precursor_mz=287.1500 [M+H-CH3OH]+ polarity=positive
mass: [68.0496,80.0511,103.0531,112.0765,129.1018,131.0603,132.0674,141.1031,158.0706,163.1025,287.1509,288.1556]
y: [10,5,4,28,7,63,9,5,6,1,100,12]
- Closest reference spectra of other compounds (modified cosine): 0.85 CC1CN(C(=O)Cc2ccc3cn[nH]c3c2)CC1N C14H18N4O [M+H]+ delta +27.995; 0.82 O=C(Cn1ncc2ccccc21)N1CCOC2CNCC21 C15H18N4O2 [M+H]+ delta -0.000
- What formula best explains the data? C16H22N4O3
- Fragmentation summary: 158.0706 C9H8N3+; 131.0603 C8H7N2+; 112.0765 C6H10NO+; 80.0511 C5H6N+; 68.0496 C4H6N+
- Note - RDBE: 8
- Please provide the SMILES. COC1CCN(Cc2cn(C)nc2C(=O)NCc2ccoc2)C1
- Which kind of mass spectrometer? Bruker timsTOF Pro 2
- CE: stepped 20/40/60 eV
- CCS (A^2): 163.7
